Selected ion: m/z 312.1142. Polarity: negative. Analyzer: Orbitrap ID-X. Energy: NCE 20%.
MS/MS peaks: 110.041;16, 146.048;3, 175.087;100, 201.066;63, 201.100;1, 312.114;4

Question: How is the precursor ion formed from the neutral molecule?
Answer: [M-H]-
Question: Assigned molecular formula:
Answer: C17H16FN3O2
Question: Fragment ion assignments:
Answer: 201.066 C11H9N2O2-; 175.087 C10H11N2O-; 110.041 C6H5FN-
Question: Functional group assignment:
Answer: lactam, urea, benzene ring, aryl fluoride
Question: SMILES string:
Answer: CCN1C(=O)Cc2cc(NC(=O)Nc3ccc(F)cc3)ccc21
